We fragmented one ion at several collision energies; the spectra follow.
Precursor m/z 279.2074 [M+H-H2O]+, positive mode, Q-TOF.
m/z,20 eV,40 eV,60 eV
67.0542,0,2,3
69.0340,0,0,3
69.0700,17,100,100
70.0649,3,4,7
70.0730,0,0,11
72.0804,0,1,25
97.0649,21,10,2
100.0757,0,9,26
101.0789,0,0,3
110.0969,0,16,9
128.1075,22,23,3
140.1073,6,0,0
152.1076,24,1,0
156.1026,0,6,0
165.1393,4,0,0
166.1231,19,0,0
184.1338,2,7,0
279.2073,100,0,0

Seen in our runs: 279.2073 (C16H27N2O2+) tops the low-energy scan, 69.0700 (C5H9+) tops the high-energy scan.
fragments: 166.1231 C10H16NO+; 152.1076 C9H14NO+; 128.1075 C7H14NO+; 110.0969 C7H12N+; 100.0757 C5H10NO+; 97.0649 C6H9O+; 72.0804 C4H10N+; 69.0700 C5H9+
formula: C16H28N2O3
name: N-{2-hydroxy-3-[(1-methylcyclobutyl)formamido]propyl}-N,1-dimethylcyclobutane-1-carboxamide
smiles: CN(CC(O)CNC(=O)C1(C)CCC1)C(=O)C1(C)CCC1
